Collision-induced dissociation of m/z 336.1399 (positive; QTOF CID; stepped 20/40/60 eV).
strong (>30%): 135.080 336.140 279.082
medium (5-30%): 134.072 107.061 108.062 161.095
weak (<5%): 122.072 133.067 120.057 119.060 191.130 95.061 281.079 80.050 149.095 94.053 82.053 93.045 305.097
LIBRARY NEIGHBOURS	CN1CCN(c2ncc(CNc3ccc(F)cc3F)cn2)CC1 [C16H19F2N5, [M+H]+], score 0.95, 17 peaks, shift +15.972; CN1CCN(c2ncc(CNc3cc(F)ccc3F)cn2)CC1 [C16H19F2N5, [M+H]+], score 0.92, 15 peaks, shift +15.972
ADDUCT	[M+H]+
NEUTRAL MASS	335.1313
CANDIDATE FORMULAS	C16H19ClFN5 (+3.9 ppm), C11H19F2N7OS (-4.1 ppm), C13H25ClF3NOS (+8.6 ppm); 57 CHNOPSFCl formulas within 10 ppm
FORMULA	C16H19ClFN5
SMILES	CN1CCN(c2ncc(CNc3ccc(Cl)c(F)c3)cn2)CC1
